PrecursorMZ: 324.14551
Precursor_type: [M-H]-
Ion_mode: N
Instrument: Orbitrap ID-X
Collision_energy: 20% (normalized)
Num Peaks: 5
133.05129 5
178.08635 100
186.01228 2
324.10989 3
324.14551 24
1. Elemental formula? C17H19N5O2
2. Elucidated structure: COc1cccc(CNC(=O)CCNc2cnc3cnccn23)c1
3. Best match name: 3-({IMIDAZO[1,2-A]PYRAZIN-3-YL}AMINO)-N-[(3-METHOXYPHENYL)METHYL]PROPANAMIDE
